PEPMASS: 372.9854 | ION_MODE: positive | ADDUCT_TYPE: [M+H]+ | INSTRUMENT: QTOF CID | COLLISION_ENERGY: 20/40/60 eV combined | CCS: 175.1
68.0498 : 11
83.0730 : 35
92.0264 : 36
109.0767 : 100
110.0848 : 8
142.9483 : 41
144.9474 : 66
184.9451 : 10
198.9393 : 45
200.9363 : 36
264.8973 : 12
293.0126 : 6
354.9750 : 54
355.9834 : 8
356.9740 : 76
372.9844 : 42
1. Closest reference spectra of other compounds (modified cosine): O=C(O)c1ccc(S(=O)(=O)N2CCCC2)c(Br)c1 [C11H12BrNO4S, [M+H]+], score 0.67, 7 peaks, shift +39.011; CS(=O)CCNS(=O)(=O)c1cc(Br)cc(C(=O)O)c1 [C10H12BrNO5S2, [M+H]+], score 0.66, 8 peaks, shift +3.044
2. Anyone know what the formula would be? C13H13BrN2O4S
3. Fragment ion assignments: 354.9750 C13H12BrN2O3S+, 198.9393 C7H4BrO2+, 109.0767 C6H9N2+
4. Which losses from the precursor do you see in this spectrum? H2O (water) to 354.9750
5. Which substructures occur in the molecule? carboxylic acid; nitrile; sulfonamide; benzene ring; piperidine; aryl bromide
6. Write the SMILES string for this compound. N#CC1CCN(S(=O)(=O)c2ccc(C(=O)O)c(Br)c2)CC1
7. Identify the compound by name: 2-bromo-4-[(4-cyanopiperidin-1-yl)sulfonyl]benzoic acid
